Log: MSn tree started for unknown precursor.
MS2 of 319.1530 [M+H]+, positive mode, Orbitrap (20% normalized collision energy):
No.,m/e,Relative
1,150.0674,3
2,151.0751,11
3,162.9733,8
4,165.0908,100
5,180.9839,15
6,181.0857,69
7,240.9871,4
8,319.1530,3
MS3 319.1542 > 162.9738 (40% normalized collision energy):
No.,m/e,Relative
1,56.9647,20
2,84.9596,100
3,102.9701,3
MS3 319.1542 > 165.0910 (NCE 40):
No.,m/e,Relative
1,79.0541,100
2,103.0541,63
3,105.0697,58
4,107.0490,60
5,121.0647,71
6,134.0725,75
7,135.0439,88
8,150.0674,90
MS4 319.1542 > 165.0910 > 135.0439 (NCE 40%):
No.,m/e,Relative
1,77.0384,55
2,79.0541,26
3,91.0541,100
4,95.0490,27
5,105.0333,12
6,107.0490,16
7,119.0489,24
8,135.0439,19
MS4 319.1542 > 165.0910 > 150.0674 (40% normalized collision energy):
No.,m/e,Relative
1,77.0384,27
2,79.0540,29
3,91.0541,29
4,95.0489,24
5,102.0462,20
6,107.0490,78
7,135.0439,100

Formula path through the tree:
C18H23O5+ -(C8H10O3)-> C10H13O2+ -(C2H6)-> C8H7O2+
C18H23O5+ -(C8H10O3)-> C10H13O2+ -(CH3)-> C9H10O2+
1. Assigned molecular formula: C18H22O5
2. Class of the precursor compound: Phenylpropanoids and polyketides / Stilbenes
3. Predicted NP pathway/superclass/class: Shikimates and Phenylpropanoids / Stilbenoids
4. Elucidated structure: COc1ccc(CCc2cc(OC)c(O)c(OC)c2)cc1OC
5. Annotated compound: Chrysotoxine
